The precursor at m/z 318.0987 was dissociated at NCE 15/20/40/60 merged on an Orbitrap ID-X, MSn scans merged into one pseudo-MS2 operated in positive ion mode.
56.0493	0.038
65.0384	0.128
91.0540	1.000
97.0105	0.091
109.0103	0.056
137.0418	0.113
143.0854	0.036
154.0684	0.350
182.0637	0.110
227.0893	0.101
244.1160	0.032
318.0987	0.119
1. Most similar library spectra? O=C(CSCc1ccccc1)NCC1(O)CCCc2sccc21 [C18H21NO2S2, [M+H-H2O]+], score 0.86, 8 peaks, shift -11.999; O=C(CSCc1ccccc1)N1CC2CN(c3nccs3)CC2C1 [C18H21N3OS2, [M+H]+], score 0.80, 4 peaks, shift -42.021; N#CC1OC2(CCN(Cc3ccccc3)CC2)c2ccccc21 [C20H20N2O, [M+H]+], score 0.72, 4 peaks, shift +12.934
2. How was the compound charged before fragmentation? [M+H]+
3. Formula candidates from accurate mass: C17H11N5O2 (+0.5 ppm), C9H12F5N5O2 (+1.0 ppm), C17H19NOS2 (+1.9 ppm), C8H17ClFN5O5 (+3.8 ppm); 26 CHNOPSFCl formulas within 5 ppm
4. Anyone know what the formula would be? C17H19NOS2
5. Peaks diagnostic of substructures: 91.0540 = benzyl/tropylium
6. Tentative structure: O=C(CSCc1ccccc1)NCC1(c2ccsc2)CC1
